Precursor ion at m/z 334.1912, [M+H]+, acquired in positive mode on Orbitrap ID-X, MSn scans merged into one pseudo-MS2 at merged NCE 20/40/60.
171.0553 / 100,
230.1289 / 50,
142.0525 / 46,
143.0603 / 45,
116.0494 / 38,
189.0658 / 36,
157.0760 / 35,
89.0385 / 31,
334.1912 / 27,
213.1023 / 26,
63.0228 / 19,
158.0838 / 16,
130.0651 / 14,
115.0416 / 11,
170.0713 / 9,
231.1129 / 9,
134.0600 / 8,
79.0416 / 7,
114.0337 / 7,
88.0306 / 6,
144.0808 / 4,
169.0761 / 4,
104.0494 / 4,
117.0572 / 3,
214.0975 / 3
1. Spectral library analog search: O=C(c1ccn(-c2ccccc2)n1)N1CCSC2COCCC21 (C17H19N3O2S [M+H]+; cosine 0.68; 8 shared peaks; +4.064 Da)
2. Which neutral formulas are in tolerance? C13H24F5N3O (-0.1 ppm), C21H23N3O (-0.6 ppm), C8H22F3N9O2 (-2.8 ppm), C16H23F4N3 (+3.3 ppm), C10H25F2N5O5 (+4.6 ppm); 13 CHNOPSFCl formulas within 5 ppm
3. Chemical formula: C21H23N3O
4. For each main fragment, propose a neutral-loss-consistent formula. 230.1289 C13H16N3O+; 171.0553 C10H7N2O+; 143.0603 C9H7N2+; 142.0525 C9H6N2+; 116.0494 C8H6N+
5. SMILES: CCCn1cc(-c2ccncc2)cc1C(=O)NC(C)c1ccccc1
6. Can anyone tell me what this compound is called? N-(1-PHENYLETHYL)-1-PROPYL-4-(PYRIDIN-4-YL)-1H-PYRROLE-2-CARBOXAMIDE
